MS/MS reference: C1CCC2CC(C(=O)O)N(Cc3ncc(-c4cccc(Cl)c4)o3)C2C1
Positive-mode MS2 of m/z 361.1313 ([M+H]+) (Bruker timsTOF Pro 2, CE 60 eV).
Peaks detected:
{192.022, 0.033} <C10H7ClNO+>, {182.119, 0.178} <C10H16NO2+>, {154.124, 0.093} <C9H16NO+>, {137.016, 1.000}, {136.113, 0.158} <C9H14N+>, {124.113, 0.035} <C8H14N+>, {119.086, 0.033} <C9H11+>, {111.000, 0.037} <C6H4Cl+>, {110.097, 0.024} <C7H12N+>, {109.102, 0.207} <C8H13+>, {107.086, 0.047} <C8H11+>, {102.047, 0.247}, {101.039, 0.128}, {95.086, 0.048} <C7H11+>, {93.070, 0.037} <C7H9+>, {91.054, 0.052} <C7H7+>, {88.040, 0.132} <C3H6NO2+>, {81.070, 0.059} <C6H9+>, {79.054, 0.036} <C6H7+>
